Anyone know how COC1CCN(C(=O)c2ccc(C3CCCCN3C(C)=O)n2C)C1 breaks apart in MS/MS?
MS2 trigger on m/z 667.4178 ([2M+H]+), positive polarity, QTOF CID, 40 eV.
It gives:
84.081 ... 0.08 [C5H10N+], 108.045 ... 0.11 [C6H6NO+], 126.092 ... 0.25 [C7H12NO+], 128.071 ... 0.05 [C6H10NO2+], 209.129 ... 1.00 [C11H17N2O2+], 233.129 ... 0.08 [C13H17N2O2+]
